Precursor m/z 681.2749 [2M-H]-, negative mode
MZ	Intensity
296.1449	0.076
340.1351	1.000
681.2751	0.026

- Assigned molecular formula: C15H23N3O4S
- Which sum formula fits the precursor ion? C30H45N6O8S2-
- Instrument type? Bruker timsTOF Pro 2
- CE: 20 eV
- Collision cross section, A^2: 245.9
